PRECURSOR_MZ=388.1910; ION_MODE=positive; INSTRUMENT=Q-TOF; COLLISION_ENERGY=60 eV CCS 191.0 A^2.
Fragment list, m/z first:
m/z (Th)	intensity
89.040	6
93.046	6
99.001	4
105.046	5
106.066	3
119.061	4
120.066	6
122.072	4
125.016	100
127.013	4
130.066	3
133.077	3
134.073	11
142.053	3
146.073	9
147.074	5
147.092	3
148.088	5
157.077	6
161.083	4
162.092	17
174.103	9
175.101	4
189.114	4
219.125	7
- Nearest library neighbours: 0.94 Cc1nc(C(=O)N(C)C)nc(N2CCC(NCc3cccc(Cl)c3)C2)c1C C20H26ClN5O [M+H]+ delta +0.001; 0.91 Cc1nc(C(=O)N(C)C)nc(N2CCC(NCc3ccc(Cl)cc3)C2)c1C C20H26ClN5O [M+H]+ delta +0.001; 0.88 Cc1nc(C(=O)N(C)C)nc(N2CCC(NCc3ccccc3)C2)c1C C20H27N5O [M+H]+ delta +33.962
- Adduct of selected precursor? [M+H]+
- Monoisotopic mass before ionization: 387.1826
- Possible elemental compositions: C20H26ClN5O (+2.9 ppm), C16H30N5O2PS (-5.3 ppm), C16H28F3NO6 (-8.1 ppm), C17H26FN3O6 (+8.2 ppm), C15H29N7OS2 (-9.8 ppm); 76 CHNOPSFCl formulas within 10 ppm
- Which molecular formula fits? C20H26ClN5O
- Peak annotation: 219.125 C11H15N4O+, 189.114 C10H13N4+, 174.103 C10H12N3+, 161.083 C8H9N4+, 157.077 C10H9N2+, 125.016 C7H6Cl+, 122.072 C6H8N3+, 89.040 C7H5+
- Do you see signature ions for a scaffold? 125.016 = chlorobenzyl
- Proposed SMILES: Cc1nc(C(=O)N(C)C)nc(N2CCC(NCc3ccccc3Cl)C2)c1C
